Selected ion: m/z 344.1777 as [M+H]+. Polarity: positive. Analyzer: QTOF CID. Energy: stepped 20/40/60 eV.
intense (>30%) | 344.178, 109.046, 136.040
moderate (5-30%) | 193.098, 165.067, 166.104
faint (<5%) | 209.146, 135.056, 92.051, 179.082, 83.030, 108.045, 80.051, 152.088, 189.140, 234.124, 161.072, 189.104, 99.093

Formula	C19H22FN3O2
Rdbe	10
Smiles	Cc1cc(=O)c(C(=O)N2CCCN(Cc3ccc(F)cc3)CC2)c[nH]1
